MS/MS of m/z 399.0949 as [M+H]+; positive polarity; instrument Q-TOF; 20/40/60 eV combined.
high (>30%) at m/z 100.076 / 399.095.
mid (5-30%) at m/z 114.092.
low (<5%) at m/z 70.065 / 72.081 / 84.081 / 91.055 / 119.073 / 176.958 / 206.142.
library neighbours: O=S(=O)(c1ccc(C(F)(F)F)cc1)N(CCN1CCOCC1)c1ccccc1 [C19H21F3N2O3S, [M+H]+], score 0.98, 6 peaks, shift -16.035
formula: C18H20ClFN2O3S
fragments: 114.092 C6H12NO+; 100.076 C5H10NO+; 70.065 C4H8N+
smiles: Clc1cc(S(=O)(=O)N(CCN2CCOCC2)c2ccccc2)ccc1F
